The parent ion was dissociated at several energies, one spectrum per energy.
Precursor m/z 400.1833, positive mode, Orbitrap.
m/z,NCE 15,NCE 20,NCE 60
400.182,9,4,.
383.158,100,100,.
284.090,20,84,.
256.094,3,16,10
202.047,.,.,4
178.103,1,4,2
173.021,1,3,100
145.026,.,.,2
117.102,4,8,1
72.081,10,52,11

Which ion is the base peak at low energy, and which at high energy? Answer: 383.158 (C19H22F3N2O3+) and 173.021 (C8H4F3O+), respectively.
{"adduct": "[M+H]+", "fragments": "383.158 C19H22F3N2O3+; 284.090 C14H13F3NO2+; 256.094 C13H13F3NO+; 173.021 C8H4F3O+; 72.081 C4H10N+", "formula": "C19H24F3N3O3", "smiles": "CC(C)N(CC(N)=O)C(=O)C1CCN(C(=O)c2ccc(C(F)(F)F)cc2)CC1"}
